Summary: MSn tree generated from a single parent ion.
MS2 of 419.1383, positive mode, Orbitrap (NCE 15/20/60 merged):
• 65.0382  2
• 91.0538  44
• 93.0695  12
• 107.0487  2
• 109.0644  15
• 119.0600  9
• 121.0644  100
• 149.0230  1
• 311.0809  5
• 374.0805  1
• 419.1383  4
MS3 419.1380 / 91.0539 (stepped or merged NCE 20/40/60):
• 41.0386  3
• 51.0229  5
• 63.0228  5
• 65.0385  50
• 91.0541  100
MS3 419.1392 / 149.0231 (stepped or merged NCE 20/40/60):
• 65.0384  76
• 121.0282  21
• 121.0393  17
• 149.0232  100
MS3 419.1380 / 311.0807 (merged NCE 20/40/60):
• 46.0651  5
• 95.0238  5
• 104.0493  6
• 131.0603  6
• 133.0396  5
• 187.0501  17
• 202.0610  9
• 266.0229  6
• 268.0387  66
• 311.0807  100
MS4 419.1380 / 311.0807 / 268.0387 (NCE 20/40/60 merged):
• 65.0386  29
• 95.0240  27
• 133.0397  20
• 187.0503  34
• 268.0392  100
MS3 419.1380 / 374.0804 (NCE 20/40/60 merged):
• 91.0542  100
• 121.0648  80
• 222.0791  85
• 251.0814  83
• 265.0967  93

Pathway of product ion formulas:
C19H23N4O5S+, minus C12H16N4O5S gives C7H7+
C19H23N4O5S+, minus C7H8O gives C12H15N4O4S+, minus C2H5N gives C10H10N3O4S+
C19H23N4O5S+, minus C2H7N gives C17H16N3O5S+
Adduct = [M+H]+
Formula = C19H22N4O5S
Name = 5-(4-{[(2-METHOXYPHENYL)METHYL]SULFAMOYL}-5-METHYLFURAN-2-YL)-N,N-DIMETHYL-1H-PYRAZOLE-4-CARBOXAMIDE
Smiles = COc1ccccc1CNS(=O)(=O)c1cc(-c2[nH]ncc2C(=O)N(C)C)oc1C
